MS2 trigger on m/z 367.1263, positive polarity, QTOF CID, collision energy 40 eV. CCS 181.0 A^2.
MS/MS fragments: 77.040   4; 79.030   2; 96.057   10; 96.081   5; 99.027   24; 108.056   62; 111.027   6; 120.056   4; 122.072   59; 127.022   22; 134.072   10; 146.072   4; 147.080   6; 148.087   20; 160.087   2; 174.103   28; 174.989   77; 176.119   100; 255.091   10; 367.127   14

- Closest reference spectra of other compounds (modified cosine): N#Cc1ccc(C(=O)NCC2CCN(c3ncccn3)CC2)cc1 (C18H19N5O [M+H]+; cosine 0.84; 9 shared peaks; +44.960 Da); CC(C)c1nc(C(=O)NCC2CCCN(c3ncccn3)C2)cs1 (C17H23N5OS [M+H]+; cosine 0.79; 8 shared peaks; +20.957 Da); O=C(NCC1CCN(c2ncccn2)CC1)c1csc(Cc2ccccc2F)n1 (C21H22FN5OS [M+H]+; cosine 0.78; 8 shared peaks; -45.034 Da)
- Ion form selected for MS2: [M+H]+
- Best-fit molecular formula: C16H22N4O2S2
- Translate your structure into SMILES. CCc1ccc(S(=O)(=O)NCC2CCN(c3ncccn3)CC2)s1
